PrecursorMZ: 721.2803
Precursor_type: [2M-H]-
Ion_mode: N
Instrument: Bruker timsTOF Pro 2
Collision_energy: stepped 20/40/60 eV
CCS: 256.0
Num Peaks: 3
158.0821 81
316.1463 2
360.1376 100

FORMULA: C18H20FN3O4
FRAGMENTS: 158.0821 C7H12NO3-
RDBE: 10
SMILES: O=C(O)CN(C(=O)Cc1ccn(-c2ccc(F)cc2)n1)C1CCOCC1
